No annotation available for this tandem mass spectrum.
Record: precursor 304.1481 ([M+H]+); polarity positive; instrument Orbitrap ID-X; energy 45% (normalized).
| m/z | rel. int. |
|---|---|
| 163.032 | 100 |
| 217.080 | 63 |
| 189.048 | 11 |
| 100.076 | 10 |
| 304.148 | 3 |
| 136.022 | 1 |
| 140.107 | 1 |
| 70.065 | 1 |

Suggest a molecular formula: C16H21N3OS
Structure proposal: c1cccc2sc(N3CCC(N4CCC(O)C4)CC3)nc12
Record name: 1-[1-(1,3-Benzothiazol-2-yl)piperidin-4-yl]pyrrolidin-3-ol
